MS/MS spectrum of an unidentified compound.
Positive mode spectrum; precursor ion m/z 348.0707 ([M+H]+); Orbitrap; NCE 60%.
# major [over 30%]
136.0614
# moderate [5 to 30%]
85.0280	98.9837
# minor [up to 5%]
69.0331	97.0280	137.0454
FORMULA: C10H14N5O7P
NP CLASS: Carbohydrates / Nucleosides
SMILES: Nc1ncnc2c1ncn2C1OC(CO)C(OP(=O)(O)O)C1O
NAME: 3'-Adenylic acid
